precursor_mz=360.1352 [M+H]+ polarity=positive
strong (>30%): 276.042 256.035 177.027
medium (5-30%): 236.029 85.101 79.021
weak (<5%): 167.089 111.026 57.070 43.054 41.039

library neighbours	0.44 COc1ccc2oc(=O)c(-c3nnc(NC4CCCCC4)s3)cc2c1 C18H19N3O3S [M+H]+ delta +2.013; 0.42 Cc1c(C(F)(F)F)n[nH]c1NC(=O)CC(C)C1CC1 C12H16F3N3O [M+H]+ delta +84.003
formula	C16H20F3N3OS
fragments	276.042 C10H9F3N3OS+, 256.035 C10H8F2N3OS+, 177.027 C6H4F3N2O+
diagnostic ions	57.070 = butyl cation
class	Organoheterocyclic compounds > Azoles > Pyrazoles
name	Penthiopyrad
smiles	CC(C)CC(C)c1sccc1NC(=O)c1cn(C)nc1C(F)(F)F
instrument	Orbitrap ID-X
collision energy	30% (normalized)
